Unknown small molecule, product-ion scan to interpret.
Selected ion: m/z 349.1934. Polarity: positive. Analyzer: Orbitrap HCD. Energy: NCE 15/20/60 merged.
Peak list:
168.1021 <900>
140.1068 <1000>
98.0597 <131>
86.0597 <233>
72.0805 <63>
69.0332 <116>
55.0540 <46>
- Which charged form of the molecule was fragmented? [M+H]+
- State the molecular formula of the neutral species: C19H25FN2O3
- What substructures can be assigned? amide, lactam, benzene ring, morpholine, aryl fluoride
- Inferred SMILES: CC(C)C(C(=O)N1CCOC(c2cccc(F)c2)C1)N1CCCC1=O
